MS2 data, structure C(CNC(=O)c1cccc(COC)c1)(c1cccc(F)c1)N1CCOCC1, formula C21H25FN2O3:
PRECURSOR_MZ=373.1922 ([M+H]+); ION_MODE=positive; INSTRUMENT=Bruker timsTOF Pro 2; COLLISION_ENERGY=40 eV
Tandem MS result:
Product m/z, Relative, ion
89.0386, 0.06, C7H5+
119.0497, 0.03, C8H7O+
121.0654, 0.09, 
149.0604, 1.00, 
